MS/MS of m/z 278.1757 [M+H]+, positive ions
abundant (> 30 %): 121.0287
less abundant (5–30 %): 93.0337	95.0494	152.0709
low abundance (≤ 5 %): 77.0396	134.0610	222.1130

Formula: C16H23NO3
Fragments: 152.0709 C8H10NO2+, 121.0287 C7H5O2+, 93.0337 C6H5O+
Smiles: CNC(=O)c1ccc(OC2CC(OC(C)(C)C)C2)cc1
Name: 4-[3-(tert-butoxy)cyclobutoxy]-N-methylbenzamide
Instrument: Bruker timsTOF Pro 2
Collision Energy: 40 eV
Ccs: 179.1
